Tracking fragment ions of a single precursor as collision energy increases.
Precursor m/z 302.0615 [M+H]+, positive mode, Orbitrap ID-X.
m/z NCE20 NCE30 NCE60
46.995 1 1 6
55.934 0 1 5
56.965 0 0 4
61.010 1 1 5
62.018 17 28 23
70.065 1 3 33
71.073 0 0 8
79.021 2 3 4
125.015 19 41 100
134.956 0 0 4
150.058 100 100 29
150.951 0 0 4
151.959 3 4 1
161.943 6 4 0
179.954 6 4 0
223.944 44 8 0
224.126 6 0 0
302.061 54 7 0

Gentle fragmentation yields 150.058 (C5H12NO2S+) as the main ion, while stronger fragmentation makes 125.015 (C7H6Cl+) the main ion.
FORMULA: C13H16ClNO3S
SMILES: CS(=O)(=O)C1CCN(C(=O)Cc2ccccc2Cl)C1
